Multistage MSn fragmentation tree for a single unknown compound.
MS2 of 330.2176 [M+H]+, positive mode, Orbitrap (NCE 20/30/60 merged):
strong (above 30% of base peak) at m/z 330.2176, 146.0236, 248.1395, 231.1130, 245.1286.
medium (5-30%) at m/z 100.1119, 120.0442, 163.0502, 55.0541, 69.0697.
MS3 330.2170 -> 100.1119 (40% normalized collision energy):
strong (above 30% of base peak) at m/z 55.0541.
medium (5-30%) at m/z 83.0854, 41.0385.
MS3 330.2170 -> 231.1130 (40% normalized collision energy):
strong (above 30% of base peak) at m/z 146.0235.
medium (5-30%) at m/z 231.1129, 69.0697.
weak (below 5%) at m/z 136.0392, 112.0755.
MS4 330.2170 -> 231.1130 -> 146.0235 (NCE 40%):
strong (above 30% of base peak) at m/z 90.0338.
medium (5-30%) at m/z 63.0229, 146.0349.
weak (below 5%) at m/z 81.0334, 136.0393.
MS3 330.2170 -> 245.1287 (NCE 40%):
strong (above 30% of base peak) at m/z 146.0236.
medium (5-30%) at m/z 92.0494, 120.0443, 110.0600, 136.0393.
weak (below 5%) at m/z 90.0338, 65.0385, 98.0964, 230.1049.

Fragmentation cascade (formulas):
C19H28N3O2+ -(C13H14N2O2)-> C6H14N+
C19H28N3O2+ -(C6H13N)-> C13H15N2O2+ -(C5H11N)-> C8H4NO2+
C19H28N3O2+ -(C5H11N)-> C14H17N2O2+
formula	C19H27N3O2
name	N-cyclohexyl-N'-[3-(1-piperidinylcarbonyl)phenyl]urea
smiles	C1CCCC(NC(=O)Nc2cccc(C(=O)N3CCCCC3)c2)C1
